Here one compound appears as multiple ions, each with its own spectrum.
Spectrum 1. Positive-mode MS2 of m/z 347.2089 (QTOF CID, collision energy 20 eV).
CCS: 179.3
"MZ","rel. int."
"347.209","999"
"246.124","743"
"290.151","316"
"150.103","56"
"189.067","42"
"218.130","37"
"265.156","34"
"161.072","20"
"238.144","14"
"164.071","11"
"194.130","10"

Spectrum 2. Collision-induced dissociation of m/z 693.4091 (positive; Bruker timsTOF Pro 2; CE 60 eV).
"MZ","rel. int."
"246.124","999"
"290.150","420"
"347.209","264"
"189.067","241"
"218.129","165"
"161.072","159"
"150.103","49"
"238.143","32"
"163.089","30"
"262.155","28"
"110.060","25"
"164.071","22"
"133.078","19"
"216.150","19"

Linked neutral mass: 346.2016 from 347.2089 as [M+H]+, 346.2009 from 693.4091 as [2M+H]+
What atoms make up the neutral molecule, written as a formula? C18H26N4O3. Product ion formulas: from the [2M+H]+ precursor, 347.209 C18H27N4O3+; 290.150 C15H20N3O3+; 246.124 C13H16N3O2+; 218.129 C12H16N3O+; 189.067 C10H9N2O2+. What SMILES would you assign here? Cn1ccnc1C1C(C(=O)N2CCCCCO2)CCC(=O)N1C1CC1. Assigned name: (5S,6S)-1-cyclopropyl-6-(1-methyl-1H-imidazol-2-yl)-5-(1,2-oxazepane-2-carbonyl)piperidin-2-one.
